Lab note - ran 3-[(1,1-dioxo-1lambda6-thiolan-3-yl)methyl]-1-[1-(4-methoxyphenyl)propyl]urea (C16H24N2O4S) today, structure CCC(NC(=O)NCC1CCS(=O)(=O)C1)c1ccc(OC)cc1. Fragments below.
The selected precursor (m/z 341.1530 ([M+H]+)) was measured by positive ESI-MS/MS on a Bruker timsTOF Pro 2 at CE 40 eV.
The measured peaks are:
major [30-100%]: 121.0656 [C8H9O+]	149.0965 [C10H13O+]
moderate [5-30%]: 91.0554 [C7H7+]
minor [0-5%]: 133.0326 [C5H9O2S+]	150.0578 [C5H12NO2S+]
CCS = 258.5
